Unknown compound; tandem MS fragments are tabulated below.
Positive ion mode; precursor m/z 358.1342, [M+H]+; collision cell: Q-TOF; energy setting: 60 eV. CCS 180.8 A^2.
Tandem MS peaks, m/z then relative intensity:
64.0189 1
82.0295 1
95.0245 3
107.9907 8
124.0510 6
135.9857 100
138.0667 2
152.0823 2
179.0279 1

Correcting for [M+H]+, the parent compound comes out at 358.1342 - 1.0073 = 357.1269 Da.
Formula: C17H19N5O2S, +2.7 ppm, RDBE 11 (one of 78 candidates at 10 ppm).
Fragment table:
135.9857 C6H2NOS+, loss of C11H18N4O
124.0510 C5H6N3O+, loss of C12H14N2OS
107.9907 C5H2NS+, loss of C12H18N4O2
95.0245 C4H3N2O+, loss of C13H17N3OS
Fragmentation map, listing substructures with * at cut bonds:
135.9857 *C(=O)c1ccc(C#N)s1
107.9907 *c1ccc(C#N)s1
95.0245 *Oc1ccnc(*)n1
Best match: CCOc1ccnc(N2CCCN(C(=O)c3ccc(C#N)s3)CC2)n1 [C17H19N5O2S]
